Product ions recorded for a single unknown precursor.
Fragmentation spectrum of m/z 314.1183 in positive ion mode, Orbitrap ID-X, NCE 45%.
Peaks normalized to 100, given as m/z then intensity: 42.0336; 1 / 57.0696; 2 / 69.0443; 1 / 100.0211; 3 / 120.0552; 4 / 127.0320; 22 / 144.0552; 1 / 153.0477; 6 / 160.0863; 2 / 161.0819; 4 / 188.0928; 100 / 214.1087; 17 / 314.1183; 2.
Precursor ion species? [M+H]+. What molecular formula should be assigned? C14H15N7S. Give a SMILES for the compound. C1CN(c2ccc(-n3cccn3)nn2)CCN1c1nccs1.
